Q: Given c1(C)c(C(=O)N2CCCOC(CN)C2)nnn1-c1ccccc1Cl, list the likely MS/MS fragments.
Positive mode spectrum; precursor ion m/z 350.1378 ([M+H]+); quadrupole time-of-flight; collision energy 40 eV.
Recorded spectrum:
1) [114.0924, 11] = C6H12NO+
2) [131.0732, 10]
3) [152.0269, 62]
4) [164.0270, 45]
5) [166.0425, 10]
6) [178.0433, 8]
7) [192.0217, 96]
8) [193.0533, 13]
9) [194.0379, 100]
10) [206.0726, 18]
11) [207.0702, 11]
12) [333.1109, 10] = C16H18ClN4O2+
CCS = 183.0
